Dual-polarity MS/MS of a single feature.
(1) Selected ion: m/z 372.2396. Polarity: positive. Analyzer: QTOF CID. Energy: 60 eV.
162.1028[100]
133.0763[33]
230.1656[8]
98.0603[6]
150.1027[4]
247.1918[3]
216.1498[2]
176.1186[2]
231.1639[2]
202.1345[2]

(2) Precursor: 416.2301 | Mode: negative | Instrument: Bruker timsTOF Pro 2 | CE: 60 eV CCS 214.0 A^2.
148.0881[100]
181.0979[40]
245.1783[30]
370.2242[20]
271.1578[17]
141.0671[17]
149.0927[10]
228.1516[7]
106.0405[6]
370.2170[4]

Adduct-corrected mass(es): 371.2323 from 372.2396 as [M+H]+; 371.2319 from 416.2301 as [M+HCOO]-.
FORMULA	C20H29N5O2
FRAGMENTS	from the [M+HCOO]- precursor, 370.2242 C20H28N5O2-, 271.1578 C15H19N4O-, 245.1783 C14H21N4-, 181.0979 C9H13N2O2-, 148.0881 C8H10N3-
SMILES	Cc1cc(N2CCC(C)(NC(=O)CN3CCCC3=O)CC2)nc(C2CC2)n1
